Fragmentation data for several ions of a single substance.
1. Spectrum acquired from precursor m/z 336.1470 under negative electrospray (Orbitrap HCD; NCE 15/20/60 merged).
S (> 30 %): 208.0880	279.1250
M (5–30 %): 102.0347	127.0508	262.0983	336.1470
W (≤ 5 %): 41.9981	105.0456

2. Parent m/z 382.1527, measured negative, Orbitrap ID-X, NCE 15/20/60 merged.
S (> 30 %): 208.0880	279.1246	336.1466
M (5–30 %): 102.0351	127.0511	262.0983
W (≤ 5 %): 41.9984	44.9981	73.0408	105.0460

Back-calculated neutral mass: 337.1543 from 336.1470 as [M-H]-, 337.1545 from 382.1527 as [M+HCOO]-.
Q: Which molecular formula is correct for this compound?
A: C18H19N5O2
Q: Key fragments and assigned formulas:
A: from the [M+HCOO]- precursor, 336.1466 C18H18N5O2-; 279.1246 C16H15N4O-; 208.0880 C13H10N3-; 127.0511 C5H7N2O2-; 102.0351 C7H4N-
Q: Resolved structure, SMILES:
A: CNC(=O)NCCC(=O)Nc1ccc(-n2ncc3ccccc32)cc1
Q: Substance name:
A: N-[4-(1H-indazol-1-yl)phenyl]-3-[(methylcarbamoyl)amino]propanamide
